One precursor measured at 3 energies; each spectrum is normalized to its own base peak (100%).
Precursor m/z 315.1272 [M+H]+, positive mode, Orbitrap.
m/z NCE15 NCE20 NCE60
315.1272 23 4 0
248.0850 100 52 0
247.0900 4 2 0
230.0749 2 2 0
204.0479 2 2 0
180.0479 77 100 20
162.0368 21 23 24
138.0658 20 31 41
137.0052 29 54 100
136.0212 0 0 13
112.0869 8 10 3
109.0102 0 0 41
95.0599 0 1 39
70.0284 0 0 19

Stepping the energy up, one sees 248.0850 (C12H14N3OS+) lose its lead to 137.0052 (C7H5OS+).
{"formula": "C16H18N4OS", "smiles": "O=C(CC(c1ccsc1)n1cccc1)NCCn1cccn1"}
